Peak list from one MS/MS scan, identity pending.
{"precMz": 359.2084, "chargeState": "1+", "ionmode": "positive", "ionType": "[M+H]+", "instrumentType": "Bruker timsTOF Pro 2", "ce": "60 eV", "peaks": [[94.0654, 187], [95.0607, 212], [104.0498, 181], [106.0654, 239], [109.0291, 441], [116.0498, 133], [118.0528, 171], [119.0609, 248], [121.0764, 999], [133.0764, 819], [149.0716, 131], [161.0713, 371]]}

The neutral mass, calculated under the [M+H]+ assumption, is 359.2084 - 1.0073 = 358.2011 Da.
Candidate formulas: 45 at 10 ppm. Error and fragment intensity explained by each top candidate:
C12H26N10OS -0.1 ppm, 89%
C19H26N4O3 +1.8 ppm, 100%
C13H27N8O2P +4.6 ppm, 100%
C12H23FN10O2 +6.1 ppm, 100%
Fragment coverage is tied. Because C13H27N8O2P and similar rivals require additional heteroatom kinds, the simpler C19H26N4O3 is chosen (+1.8 ppm; RDBE 9).
Working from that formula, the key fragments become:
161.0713 C9H9N2O+, loss of C10H18N2O2
133.0764 C8H9N2+, loss of C11H18N2O3
121.0764 C7H9N2+, loss of C12H18N2O3
119.0609 C7H7N2+, loss of C12H20N2O3
109.0291 C6H5O2+, loss of C13H22N4O
So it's Cc1cc(C(=O)NCC2CC(=O)N(C(C)(C)C)C2c2cnn(C)c2)co1, which fits C19H26N4O3.
